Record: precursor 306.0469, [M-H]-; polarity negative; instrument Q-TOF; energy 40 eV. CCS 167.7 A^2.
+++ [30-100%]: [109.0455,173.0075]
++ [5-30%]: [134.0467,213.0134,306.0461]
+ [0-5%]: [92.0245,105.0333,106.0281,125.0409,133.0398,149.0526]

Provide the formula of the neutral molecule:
C12H10FN5O2S
Connectivity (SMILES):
c1cc(S(=O)(=O)Nc2nc3ncccn3n2)cc(C)c1F
Which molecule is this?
4-fluoro-3-methyl-N-{[1,2,4]triazolo[1,5-a]pyrimidin-2-yl}benzene-1-sulfonamide
